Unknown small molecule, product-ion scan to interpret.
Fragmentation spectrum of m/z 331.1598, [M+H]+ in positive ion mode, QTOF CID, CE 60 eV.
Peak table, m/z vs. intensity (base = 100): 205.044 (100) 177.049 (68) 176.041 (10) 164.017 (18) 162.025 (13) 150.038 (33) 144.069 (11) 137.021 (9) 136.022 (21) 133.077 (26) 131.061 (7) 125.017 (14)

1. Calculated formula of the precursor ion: C17H23N4OS+
2. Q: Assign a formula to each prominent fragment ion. 205.044 C10H9N2OS+, 177.049 C9H9N2S+, 176.041 C9H8N2S+, 162.025 C8H6N2S+, 144.069 C9H8N2+, 133.077 C8H9N2+, 131.061 C8H7N2+
3. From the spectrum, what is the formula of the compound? C17H22N4OS
4. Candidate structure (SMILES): Cc1cc(C(=O)NC2CC23CCNCC3)c(C)n1-c1nccs1
5. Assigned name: N-{6-azaspiro[2.5]octan-1-yl}-2,5-dimethyl-1-(1,3-thiazol-2-yl)-1H-pyrrole-3-carboxamide
